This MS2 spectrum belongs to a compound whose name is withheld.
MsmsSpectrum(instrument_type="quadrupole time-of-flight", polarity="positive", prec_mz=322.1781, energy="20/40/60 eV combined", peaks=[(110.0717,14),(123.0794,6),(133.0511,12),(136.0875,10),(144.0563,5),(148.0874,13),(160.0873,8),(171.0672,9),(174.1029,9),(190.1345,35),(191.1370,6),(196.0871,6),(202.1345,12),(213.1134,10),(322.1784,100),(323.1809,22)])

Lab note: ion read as [M+H]+, so M = 322.1781 - 1.0073 = 321.1708 Da.
Filtering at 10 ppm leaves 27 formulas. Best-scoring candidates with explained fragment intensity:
C14H20FN7O -1.6 ppm, 81%
C17H19N7 +2.0 ppm, 84%
C16H24ClN5 -3.7 ppm, 70%
C14H23N7S -8.5 ppm, 81%
Top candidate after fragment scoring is C17H19N7 at +2.0 ppm with RDBE 12.
Product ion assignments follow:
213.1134 C12H13N4+, loss of C5H7N3
202.1345 C12H16N3+, loss of C5H4N4
190.1345 C11H16N3+, loss of C6H4N4
174.1029 C10H12N3+, loss of C7H8N4
171.0672 C9H7N4+, loss of C8H13N3
148.0874 C8H10N3+, loss of C9H10N4
136.0875 C7H10N3+, loss of C10H10N4
133.0511 C6H5N4+, loss of C11H15N3
110.0717 C5H8N3+, loss of C12H12N4
Assigned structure N#Cc1nccnc1N1CC(c2nc(C3CC3)n[nH]2)C(C2CC2)C1; molecular formula C17H19N7.
